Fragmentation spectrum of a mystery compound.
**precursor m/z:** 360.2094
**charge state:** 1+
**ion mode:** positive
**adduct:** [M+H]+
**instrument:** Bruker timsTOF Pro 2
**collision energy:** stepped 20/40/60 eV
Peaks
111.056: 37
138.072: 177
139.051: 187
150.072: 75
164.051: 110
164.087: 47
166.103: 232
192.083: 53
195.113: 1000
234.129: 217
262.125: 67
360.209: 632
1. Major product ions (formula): 234.129 C14H17FNO+; 195.113 C10H15N2O2+; 166.103 C10H13FN+
2. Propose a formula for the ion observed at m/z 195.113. C10H15N2O2+
3. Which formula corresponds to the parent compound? C20H26FN3O2
4. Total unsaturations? 9
5. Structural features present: amide; benzene ring; aryl fluoride
6. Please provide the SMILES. Cc1ccc(F)c2c1N(C(=O)CCCc1nc(C(C)(C)C)no1)CCC2
